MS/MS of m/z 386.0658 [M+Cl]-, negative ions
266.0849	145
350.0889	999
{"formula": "C17H21NO3S2", "precursor_ion": "C17H21ClNO3S2-", "fragments": "350.0889 C17H20NO3S2-, 266.0849 C13H16NO3S-", "smiles": "c12ccc(S(=O)(=O)NCC(C)(O)c3cccs3)cc1CCCC2", "instrument": "Orbitrap ID-X", "collision_energy": "20% (normalized)"}
